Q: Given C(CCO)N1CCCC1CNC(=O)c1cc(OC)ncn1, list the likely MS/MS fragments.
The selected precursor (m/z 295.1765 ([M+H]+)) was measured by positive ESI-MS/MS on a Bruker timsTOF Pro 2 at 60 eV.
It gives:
tall | 84.081 [C5H10N+], 98.097 [C6H12N+]
medium | 70.065 [C4H8N+], 82.066 [C5H8N+], 83.075 [C5H9N+], 94.066 [C6H8N+], 96.081 [C6H10N+], 109.041 [C5H5N2O+], 111.055 [C5H7N2O+], 119.061 [C7H7N2+], 128.108 [C7H14NO+], 137.036 [C6H5N2O2+]
short | 110.097 [C7H12N+], 124.113 [C8H14N+], 139.087 [C7H11N2O+], 145.075
Collision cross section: 169.6
